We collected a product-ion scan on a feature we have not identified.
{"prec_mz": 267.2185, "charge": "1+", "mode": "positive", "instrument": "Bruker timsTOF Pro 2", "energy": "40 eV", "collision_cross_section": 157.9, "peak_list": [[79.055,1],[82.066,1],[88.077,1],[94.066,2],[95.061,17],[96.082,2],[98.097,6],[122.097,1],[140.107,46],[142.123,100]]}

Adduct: [M+H]+
Candidate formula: C14H26N4O
Propose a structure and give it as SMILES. C1(CN(C)Cc2nccn2C)CCN(CCO)CC1
